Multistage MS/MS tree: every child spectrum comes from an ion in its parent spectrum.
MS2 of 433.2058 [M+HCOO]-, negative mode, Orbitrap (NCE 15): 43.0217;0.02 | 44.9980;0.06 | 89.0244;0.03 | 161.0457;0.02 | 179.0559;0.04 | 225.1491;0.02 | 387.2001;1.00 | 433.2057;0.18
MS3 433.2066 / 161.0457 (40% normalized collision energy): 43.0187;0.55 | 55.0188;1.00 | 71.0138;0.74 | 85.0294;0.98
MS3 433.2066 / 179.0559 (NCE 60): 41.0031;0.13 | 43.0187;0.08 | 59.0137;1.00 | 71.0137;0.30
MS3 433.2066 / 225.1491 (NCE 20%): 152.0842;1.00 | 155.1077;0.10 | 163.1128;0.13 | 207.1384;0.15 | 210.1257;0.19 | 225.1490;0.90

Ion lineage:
C20H33O10-, minus C14H24O5 gives C6H9O5-
C20H33O10-, minus C14H22O4 gives C6H11O6-
C20H33O10-, minus C7H12O7 gives C13H21O3-
FORMULA	C19H32O8
CLASS	Fatty acyl glycosides
NAME	icariside B5
SMILES	C1(OC(C)CCC2(O)C(C)=CC(=O)CC2(C)C)OC(CO)C(O)C(O)C1O
REPORTED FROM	Sarcandra glabra, Camellia sinensis
